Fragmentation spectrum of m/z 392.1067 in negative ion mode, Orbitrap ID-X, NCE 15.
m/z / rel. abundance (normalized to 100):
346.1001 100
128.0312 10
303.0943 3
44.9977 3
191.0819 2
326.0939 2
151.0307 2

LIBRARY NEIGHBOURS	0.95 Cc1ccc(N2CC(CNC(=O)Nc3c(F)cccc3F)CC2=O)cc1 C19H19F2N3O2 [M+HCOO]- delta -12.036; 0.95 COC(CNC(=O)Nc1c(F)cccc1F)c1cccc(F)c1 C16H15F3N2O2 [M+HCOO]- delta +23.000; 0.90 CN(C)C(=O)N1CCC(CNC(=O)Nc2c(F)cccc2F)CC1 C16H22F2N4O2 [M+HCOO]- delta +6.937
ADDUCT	[M+HCOO]-
FORMULA	C17H15F2N3O3
FRAGMENTS	346.1001 C17H14F2N3O3-
NEUTRAL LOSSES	CH2O2 (formic acid from the adduct) to 346.1001
SMILES	Cc1noc(C)c1-c1ccc(CNC(=O)Nc2c(F)cccc2F)o1
